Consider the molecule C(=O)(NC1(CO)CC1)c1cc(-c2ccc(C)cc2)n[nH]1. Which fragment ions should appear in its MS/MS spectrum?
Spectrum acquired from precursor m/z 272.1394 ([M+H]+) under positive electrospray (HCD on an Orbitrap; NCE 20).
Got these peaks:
[254.129,20]
[203.081,100]
[185.071,5]
[70.065,12]
